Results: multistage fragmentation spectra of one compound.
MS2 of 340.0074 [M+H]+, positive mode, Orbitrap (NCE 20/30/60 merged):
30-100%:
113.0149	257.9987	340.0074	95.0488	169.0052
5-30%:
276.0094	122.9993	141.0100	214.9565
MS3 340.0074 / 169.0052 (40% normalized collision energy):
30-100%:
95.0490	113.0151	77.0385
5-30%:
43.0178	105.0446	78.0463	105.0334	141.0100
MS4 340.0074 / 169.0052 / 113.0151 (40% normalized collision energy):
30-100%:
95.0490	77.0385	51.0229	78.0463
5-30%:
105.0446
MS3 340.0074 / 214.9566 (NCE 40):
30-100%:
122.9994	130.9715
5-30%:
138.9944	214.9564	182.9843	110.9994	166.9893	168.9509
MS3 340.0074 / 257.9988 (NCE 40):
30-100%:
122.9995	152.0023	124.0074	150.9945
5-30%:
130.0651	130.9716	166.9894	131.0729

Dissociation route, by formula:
C11H15ClNO5S2+, minus C3H9NO3S2 gives C8H6ClO2+, minus C2O2 gives C6H6Cl+
C11H15ClNO5S2+, minus C3H11NO2S gives C8H4ClO3S+
C11H15ClNO5S2+, minus CH6O2S gives C10H9ClNO3S+
Q: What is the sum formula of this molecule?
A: C11H14ClNO5S2
Q: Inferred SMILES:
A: Cc1c(C(=O)O)cc(Cl)cc1S(=O)(=O)NCC[S+](C)[O-]
